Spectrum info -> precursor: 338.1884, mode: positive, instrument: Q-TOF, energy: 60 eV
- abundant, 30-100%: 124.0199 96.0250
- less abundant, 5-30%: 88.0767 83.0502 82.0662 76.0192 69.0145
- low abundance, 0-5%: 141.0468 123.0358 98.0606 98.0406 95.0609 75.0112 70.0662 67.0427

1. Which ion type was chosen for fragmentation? [M+H]+
2. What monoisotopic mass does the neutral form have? 337.1802
3. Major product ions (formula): 124.0199 C6H3FNO+; 96.0250 C5H3FN+; 82.0662 C5H8N+
4. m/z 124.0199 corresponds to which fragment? C6H3FNO+
5. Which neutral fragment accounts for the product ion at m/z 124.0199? C11H22N2O2
6. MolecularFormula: C17H24FN3O3
7. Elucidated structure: c1cncc(F)c1C(=O)NCC1(N2CCOCC2)CC(OCC)C1
8. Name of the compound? N-{[3-ethoxy-1-(morpholin-4-yl)cyclobutyl]methyl}-3-fluoropyridine-4-carboxamide
